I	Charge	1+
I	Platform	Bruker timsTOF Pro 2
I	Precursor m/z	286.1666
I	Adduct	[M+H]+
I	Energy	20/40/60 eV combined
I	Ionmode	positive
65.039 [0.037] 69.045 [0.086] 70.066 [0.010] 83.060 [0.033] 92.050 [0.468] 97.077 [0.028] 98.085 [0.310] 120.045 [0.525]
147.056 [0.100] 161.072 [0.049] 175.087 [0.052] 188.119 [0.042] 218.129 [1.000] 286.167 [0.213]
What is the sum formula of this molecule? C15H19N5O. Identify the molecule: 2-(1H-imidazol-2-yl)-1-methyl-4-(6-methylpyridine-3-carbonyl)piperazine. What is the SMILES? c1nc(C)ccc1C(=O)N1CCN(C)C(c2ncc[nH]2)C1.
